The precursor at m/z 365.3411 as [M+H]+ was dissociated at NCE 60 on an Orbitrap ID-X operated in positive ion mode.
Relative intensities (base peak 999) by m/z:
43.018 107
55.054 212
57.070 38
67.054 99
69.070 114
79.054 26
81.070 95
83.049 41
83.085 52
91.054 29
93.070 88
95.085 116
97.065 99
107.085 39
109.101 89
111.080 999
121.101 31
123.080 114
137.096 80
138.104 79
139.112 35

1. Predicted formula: C24H44O2
2. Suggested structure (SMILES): C(CCCCCCCCCCO)CCCCC1=C(C)C(=O)CCC1(C)C
3. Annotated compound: tCFA15
